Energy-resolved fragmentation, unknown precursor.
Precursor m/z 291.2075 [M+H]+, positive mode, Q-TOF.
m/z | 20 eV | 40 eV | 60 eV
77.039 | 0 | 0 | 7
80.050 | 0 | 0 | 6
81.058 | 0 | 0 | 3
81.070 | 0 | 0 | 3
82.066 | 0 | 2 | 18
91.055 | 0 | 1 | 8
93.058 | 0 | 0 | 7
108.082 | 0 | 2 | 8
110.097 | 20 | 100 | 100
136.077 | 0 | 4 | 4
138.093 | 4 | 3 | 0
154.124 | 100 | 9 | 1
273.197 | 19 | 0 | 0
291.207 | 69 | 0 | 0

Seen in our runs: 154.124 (C9H16NO+) tops the low-energy scan, 110.097 (C7H12N+) tops the high-energy scan.
Product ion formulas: 273.197 C17H25N2O+; 154.124 C9H16NO+; 110.097 C7H12N+; 82.066 C5H8N+. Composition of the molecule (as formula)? C17H26N2O2. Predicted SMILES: CCc1ccc(O)c(NC(=O)CC(C)C2CCCNC2)c1.
